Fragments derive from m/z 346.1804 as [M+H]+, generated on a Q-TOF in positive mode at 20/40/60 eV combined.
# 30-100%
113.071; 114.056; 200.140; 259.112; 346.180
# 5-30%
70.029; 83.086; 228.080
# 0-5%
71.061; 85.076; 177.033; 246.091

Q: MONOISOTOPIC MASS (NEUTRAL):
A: 345.1722
Q: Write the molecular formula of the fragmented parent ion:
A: C15H28N3O4S+
Q: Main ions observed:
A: 259.112 C11H19N2O3S+; 200.140 C9H18N3O2+; 114.056 C5H8NO2+; 113.071 C5H9N2O+; 70.029 C3H4NO+
Q: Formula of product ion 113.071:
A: C5H9N2O+
Q: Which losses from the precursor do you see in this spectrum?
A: C4H9NO (morpholine) to 259.112
Q: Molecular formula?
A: C15H27N3O4S
Q: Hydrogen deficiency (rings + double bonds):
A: 4
Q: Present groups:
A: sulfonamide, urea, piperazine, morpholine
Q: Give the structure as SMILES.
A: C1CN(S(=O)(=O)C2CCCCC2)CCN1C(=O)N1CCOCC1
